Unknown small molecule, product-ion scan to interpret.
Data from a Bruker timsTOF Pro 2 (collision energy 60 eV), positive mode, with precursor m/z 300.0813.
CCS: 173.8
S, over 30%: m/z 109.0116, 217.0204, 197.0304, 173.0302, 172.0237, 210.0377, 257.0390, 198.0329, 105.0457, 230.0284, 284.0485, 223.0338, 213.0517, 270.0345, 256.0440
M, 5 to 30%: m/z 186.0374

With [M+H]+ as the ion type, we get M = 300.0813 - 1.0073 = 299.0740.
At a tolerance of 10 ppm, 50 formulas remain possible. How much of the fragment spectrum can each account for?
C12H14FN3O3S +0.1 ppm, 87%
C7H15ClFN7OS +3.0 ppm, 87%
C9H12F3N3O5 +3.7 ppm, 87%
C15H13N3O2S +3.9 ppm, 96%
C11H13N3O7 -4.4 ppm, 90%
C15H13N3O2S accounts for the largest share of fragment intensity and is selected (+3.9 ppm, RDBE 11).
How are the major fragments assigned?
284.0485 C14H10N3O2S+, loss of CH4
270.0345 C13H8N3O2S+, loss of C2H6
223.0338 C13H7N2S+, loss of C2H7NO2
172.0237 C10H6NS+, loss of C5H8N2O2
105.0457 C6H5N2+, loss of C9H9NO2S
Compound: 2-[2-(1,5-dimethyl-1H-pyrazol-4-yl)ethenyl]-1,3-benzothiazole-6-carboxylic acid. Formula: C15H13N3O2S. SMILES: OC(=O)c1ccc2nc(C=Cc3cnn(C)c3C)sc2c1.
